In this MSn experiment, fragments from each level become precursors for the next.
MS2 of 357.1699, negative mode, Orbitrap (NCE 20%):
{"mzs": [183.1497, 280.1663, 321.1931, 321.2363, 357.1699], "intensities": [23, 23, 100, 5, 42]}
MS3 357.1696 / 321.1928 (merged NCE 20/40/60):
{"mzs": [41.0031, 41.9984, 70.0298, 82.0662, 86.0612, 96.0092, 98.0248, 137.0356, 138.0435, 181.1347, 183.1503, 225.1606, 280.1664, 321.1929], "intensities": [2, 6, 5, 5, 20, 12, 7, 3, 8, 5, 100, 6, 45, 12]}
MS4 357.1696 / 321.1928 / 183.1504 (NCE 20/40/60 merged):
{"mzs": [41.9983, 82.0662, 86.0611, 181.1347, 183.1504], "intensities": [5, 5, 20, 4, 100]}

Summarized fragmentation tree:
C16H26ClN4O3-, minus ClH gives C16H25N4O3-, minus C6H6N2O2 gives C10H19N2O-
Adduct	[M+Cl]-
Formula	C16H26N4O3
Smiles	Cc1noc(C)c1NC(=O)N1CCCC(CNC(=O)C(C)C)C1
